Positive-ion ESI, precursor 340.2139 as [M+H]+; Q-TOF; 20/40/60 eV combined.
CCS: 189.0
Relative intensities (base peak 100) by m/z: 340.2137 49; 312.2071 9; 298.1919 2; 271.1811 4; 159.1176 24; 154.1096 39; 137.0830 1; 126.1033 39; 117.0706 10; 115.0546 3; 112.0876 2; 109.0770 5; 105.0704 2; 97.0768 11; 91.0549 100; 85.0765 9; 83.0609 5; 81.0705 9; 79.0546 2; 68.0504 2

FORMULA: C19H25N5O
SMILES: NC1CN(C(=O)C2CCC(c3ccccc3)CC2)CC1n1ccnn1
